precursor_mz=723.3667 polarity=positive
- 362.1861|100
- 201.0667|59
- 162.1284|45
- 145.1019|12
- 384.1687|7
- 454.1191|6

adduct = [2M+H]+
neutral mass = 361.1790
formula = C22H23N3O2
precursor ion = C44H47N6O4+
fragments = 362.1861 C22H24N3O2+, 201.0667 C11H9N2O2+, 162.1284 C11H16N+, 145.1019 C11H13+
smiles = c1cccc2nc(CCC(=O)N3CCCC3c3ccc(C)cc3)[nH]c(=O)c12
instrument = Bruker timsTOF Pro 2
collision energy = 20/40/60 eV combined
ccs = 260.9
